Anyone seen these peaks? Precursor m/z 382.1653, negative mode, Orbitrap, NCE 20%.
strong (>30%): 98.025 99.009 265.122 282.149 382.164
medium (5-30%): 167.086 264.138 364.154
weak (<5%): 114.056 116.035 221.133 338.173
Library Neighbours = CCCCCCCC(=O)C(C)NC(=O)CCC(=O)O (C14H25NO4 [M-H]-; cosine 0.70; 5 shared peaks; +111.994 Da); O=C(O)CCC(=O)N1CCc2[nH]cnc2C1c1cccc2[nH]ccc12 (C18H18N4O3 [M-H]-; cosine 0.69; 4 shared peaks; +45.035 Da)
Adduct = [M-H]-
Formula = C22H25NO5
Class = Benzene and substituted derivatives / Biphenyls and derivatives
Smiles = CC(CC(Cc1ccc(-c2ccccc2)cc1)NC(=O)CCC(=O)O)C(=O)O
Name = Sacubitrilat
